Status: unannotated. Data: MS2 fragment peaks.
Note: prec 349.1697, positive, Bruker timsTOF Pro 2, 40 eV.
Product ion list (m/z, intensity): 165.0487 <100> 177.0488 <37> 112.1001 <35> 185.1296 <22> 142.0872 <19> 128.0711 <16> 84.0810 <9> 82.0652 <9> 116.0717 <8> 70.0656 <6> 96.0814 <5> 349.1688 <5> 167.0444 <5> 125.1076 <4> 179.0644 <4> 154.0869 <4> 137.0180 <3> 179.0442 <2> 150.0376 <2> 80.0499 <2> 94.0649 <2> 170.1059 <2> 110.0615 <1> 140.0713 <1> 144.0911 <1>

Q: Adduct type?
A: [M+H]+
Q: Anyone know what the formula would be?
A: C17H24N4O2S
Q: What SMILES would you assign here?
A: COC(=O)CN1CCCN(Cc2c(C3CC3)nc3sccn23)CC1
